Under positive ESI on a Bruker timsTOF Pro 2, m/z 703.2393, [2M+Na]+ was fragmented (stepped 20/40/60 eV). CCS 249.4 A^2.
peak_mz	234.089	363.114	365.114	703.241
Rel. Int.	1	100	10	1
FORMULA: C19H20N2O2S
PRECURSOR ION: C38H40N4NaO4S2+
NAME: 3-(4,5-dimethyl-2-oxo-2,3-dihydro-1,3-thiazol-3-yl)-N-(2-methylnaphthalen-1-yl)propanamide
SMILES: Cc1ccc2ccccc2c1NC(=O)CCn1c(C)c(C)sc1=O
